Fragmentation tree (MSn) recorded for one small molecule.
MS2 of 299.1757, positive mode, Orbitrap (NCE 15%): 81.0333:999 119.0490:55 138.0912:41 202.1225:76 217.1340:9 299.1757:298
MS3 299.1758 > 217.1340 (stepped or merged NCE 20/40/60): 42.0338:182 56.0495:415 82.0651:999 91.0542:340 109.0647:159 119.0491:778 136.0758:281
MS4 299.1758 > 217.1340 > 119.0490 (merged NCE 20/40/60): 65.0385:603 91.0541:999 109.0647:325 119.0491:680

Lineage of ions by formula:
C18H23N2O2+ -(C5H6O)-> C13H17N2O+ -(C5H10N2)-> C8H7O+
- Which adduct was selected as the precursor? [M+H]+
- So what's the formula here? C18H22N2O2
- Can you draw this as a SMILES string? Cc1ccc(C(=O)N2CCC(NCc3ccco3)CC2)cc1
